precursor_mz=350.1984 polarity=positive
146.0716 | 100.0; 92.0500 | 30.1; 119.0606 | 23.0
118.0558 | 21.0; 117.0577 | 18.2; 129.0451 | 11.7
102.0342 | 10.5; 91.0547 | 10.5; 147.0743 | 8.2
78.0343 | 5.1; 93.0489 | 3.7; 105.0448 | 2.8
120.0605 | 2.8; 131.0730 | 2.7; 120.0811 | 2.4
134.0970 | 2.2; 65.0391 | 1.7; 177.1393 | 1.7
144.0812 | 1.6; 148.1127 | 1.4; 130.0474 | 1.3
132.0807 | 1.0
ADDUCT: [M+H]+
FORMULA: C20H23N5O
SMILES: Cc1ccc(C2CCN(C(=O)Cn3nc(C)c4cccnc43)CC2)cn1
INSTRUMENT: Bruker timsTOF Pro 2
COLLISION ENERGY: 60 eV
CCS: 178.8
